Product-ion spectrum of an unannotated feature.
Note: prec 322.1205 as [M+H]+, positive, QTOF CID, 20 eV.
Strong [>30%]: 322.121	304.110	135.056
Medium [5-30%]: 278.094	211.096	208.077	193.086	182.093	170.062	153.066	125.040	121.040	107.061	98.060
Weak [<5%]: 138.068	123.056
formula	C15H16FN3O4
rdbe	9
smiles	O=C(COc1ccccc1F)NC1COCC1Oc1cn[nH]c1
